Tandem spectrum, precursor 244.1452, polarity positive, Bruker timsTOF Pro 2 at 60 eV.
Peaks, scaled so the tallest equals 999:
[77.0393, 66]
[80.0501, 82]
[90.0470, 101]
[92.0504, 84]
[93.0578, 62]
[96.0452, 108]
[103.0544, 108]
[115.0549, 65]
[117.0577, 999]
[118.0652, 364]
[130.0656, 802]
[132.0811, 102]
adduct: [M+H]+
formula: C14H17N3O
smiles: c1(C2CCCN2Cc2ncc(C)o2)cccnc1
